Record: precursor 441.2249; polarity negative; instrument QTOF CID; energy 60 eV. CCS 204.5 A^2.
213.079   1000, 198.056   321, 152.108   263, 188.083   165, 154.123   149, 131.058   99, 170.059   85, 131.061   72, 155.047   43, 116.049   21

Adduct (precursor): [M+HCOO]-
Formulas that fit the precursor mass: C21H28N6O2 (-1.7 ppm), C29H29F (+3.5 ppm), C13H29FN8O5 (+5.6 ppm), C20H33ClN4O2 (-6.3 ppm); 55 CHNOPSFCl formulas within 10 ppm
Candidate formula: C21H28N6O2
State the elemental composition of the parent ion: C22H29N6O4-
Assigned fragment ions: 213.079 C11H9N4O-, 154.123 C9H16NO-, 152.108 C9H14NO-
Mass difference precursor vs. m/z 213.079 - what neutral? C11H20N2O3
Structure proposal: CCNC(=O)C1(NCc2nnc3n(C)c(=O)c4cc(C)ccc4n23)CCCCC1
